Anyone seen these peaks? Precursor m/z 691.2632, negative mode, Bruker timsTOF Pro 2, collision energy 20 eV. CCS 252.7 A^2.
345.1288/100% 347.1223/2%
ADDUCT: [2M-H]-
FORMULA: C18H22N2O3S
PRECURSOR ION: C36H43N4O6S2-
